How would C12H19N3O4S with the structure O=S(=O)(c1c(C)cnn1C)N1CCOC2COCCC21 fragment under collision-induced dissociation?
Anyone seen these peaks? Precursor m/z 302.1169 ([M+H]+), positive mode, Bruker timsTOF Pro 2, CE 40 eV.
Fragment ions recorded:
- dominant, above 30% of base peak: 96.0690 97.0770 112.0763 159.0229 202.0647
- intermediate, 5-30%: 83.0501 95.0613 109.0766 111.0563 142.0869 161.0384 302.1171
